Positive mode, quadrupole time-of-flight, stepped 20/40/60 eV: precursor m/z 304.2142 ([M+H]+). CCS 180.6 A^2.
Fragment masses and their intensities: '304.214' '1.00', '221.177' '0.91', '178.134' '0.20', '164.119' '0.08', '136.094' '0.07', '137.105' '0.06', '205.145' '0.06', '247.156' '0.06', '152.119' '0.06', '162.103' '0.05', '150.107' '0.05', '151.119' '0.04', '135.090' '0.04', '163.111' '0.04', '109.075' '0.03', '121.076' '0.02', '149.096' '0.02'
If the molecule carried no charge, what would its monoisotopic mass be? 303.2059. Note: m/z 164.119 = C9H14N3+. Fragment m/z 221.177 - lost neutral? C4H5NO. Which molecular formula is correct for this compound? C16H25N5O. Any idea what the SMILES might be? Cc1cc(N2CCN(C(=O)NC3CC3)CC2)nc(C(C)C)n1. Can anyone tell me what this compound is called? N-cyclopropyl-4-[6-methyl-2-(propan-2-yl)pyrimidin-4-yl]piperazine-1-carboxamide.
